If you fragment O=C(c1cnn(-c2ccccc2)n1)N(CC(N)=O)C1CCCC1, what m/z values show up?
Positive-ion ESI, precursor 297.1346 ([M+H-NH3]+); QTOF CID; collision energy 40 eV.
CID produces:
- +++ (over 30%): 172.0513
- ++ (5 to 30%): 117.0456; 116.0500
- + (up to 5%): 89.0392
Ion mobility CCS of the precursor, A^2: 168.5
